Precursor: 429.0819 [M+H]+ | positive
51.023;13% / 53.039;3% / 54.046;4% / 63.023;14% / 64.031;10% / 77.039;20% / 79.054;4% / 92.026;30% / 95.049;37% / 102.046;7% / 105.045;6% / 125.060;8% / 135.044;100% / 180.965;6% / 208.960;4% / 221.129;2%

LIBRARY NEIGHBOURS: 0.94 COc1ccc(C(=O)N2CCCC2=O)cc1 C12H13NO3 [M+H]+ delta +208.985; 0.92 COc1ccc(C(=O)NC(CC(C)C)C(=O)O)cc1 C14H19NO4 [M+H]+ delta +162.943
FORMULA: C21H21BrN2O3
FRAGMENTS: 135.044 C8H7O2+; 95.049 C6H7O+; 92.026 C6H4O+
DIAGNOSTIC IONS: 135.044 = methylenedioxybenzyl or methoxybenzoyl, 77.039 = phenyl
SMILES: COc1ccc(C(=O)N2CCN(C(=O)C=Cc3ccc(Br)cc3)CC2)cc1
INSTRUMENT: Orbitrap ID-X, MSn scans merged into one pseudo-MS2
COLLISION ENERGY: merged NCE 15/20/40/60
